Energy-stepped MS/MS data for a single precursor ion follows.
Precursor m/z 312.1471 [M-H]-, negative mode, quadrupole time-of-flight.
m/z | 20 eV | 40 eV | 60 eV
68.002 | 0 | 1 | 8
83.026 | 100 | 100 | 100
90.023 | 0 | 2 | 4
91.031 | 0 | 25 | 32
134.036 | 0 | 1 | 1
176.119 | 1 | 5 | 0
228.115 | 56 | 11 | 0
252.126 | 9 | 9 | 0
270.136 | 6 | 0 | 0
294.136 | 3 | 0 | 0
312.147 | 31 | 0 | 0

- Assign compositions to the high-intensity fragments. 228.115 C13H14N3O-, 91.031 C5H3N2-, 83.026 C3H3N2O-
- Based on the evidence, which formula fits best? C16H19N5O2
- What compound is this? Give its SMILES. Cc1nc(C2(NC(=O)c3cc(C#N)c[nH]3)CCCCCC2)no1
